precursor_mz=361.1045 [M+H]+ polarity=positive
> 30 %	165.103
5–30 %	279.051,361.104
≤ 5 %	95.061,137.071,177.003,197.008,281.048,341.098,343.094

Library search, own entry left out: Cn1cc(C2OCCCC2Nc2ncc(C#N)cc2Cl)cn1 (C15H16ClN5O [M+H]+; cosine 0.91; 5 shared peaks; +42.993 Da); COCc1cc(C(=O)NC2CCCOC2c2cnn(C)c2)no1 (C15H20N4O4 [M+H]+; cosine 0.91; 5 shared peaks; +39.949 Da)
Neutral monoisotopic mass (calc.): 360.0965
Candidate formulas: C16H14F2N6S (+1.0 ppm), C16H21ClO7 (-1.0 ppm), C15H16ClF3N4O (+2.1 ppm), C13H20F3O6P (+6.3 ppm); 123 CHNOPSFCl formulas within 10 ppm
Write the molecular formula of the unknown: C15H16ClF3N4O
Main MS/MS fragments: 341.098 C15H16ClF2N4O+; 279.051 C11H11ClF3N2O+; 165.103 C9H13N2O+
Determine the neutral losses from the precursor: FH (hydrogen fluoride) to 341.098
Annotated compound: 3-chloro-N-[(2R,3S)-2-(1-methyl-1H-pyrazol-4-yl)oxan-3-yl]-5-(trifluoromethyl)pyridin-2-amine
Molecular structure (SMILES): Cn1cc(C2OCCCC2Nc2ncc(C(F)(F)F)cc2Cl)cn1
Which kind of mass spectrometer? Bruker timsTOF Pro 2
Which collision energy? 20 eV
CCS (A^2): 179.3
